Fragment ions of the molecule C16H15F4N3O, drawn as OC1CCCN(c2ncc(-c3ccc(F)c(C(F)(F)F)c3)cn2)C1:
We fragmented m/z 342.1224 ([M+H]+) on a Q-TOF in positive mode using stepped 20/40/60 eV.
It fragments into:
medium (5 to 30%):
189.033,221.033,241.039,282.066
large (over 30%):
270.066,296.082,324.113,342.124
